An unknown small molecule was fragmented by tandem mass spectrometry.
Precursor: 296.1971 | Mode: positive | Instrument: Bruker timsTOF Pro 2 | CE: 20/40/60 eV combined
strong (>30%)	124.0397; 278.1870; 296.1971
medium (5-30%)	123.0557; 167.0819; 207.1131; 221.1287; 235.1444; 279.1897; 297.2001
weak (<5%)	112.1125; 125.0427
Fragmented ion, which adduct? [M+H]+. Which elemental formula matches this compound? C15H25N3O3. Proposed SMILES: CCc1ocnc1C(=O)N1CCN(CC(C)(C)O)CC1C.
